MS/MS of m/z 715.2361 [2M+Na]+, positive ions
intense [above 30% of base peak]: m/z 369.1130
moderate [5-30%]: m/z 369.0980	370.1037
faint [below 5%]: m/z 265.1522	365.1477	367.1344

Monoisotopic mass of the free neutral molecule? 346.1230
Q: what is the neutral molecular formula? C20H15FN4O
Sum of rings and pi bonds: 15
Instrument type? Bruker timsTOF Pro 2
Energy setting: 20 eV
CCS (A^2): 263.5
